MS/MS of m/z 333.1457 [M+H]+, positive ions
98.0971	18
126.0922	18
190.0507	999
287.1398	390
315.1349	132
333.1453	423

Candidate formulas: C17H26ClFOS (+2.2 ppm), C17H20N2O5 (+3.6 ppm), C22H20O3 (-8.5 ppm), C8H19F3N8OS (+8.9 ppm); 58 CHNOPSFCl formulas within 10 ppm
Assigned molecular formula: C17H20N2O5
Label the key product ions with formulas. 315.1349 C17H19N2O4+, 287.1398 C16H19N2O3+, 190.0507 C10H8NO3+
What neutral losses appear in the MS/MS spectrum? H2O (water) to 315.1349; CH2O2 (formic acid (or H2O + CO)) to 287.1398
Groups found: carboxylic acid; amide; lactam; benzene ring; piperidine
Predicted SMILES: CC1Oc2c(cccc2C(=O)N2CCCC(C)(C(=O)O)C2)NC1=O
MS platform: Bruker timsTOF Pro 2
Energy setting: 20 eV
CCS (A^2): 175.4
